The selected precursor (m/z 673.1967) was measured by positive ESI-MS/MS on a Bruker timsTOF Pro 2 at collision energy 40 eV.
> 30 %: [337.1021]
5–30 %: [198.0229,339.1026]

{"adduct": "[2M+H]+", "formula": "C16H17FN2O3S"}
